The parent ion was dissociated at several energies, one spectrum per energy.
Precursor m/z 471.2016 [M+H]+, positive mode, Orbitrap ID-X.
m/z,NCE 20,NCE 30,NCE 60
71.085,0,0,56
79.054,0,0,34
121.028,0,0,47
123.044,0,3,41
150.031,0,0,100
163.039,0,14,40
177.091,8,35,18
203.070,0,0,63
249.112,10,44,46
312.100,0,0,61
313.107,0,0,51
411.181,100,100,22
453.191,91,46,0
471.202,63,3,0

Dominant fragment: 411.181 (C24H27O6+) at low energy, 150.031 (C8H6O3+) at high energy.
Main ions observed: 453.191 C26H29O7+, 411.181 C24H27O6+, 313.107 C18H17O5+, 312.100 C18H16O5+, 249.112 C14H17O4+, 203.070 C12H11O3+, 177.091 C11H13O2+, 163.039 C9H7O3+. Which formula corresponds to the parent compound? C26H30O8. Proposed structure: CCCCCC(=O)Cc1cc(O)cc2c1C(=O)Oc1cc(O)c(C(=O)O)c(CCCCC)c1O2. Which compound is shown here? Physodic acid.
